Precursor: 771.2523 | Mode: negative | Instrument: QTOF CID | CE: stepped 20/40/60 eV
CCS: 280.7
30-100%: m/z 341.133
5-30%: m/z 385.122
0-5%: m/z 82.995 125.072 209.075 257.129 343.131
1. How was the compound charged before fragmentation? [2M-H]-
2. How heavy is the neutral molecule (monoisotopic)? 386.1300
3. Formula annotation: C20H22N2O4S
4. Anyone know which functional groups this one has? carboxylic acid, amide, benzene ring, piperidine, thiophene
5. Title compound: 5-{[1-(3-phenylpropanoyl)piperidin-4-yl]carbamoyl}thiophene-2-carboxylic acid
6. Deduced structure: O=C(O)c1ccc(C(=O)NC2CCN(C(=O)CCc3ccccc3)CC2)s1
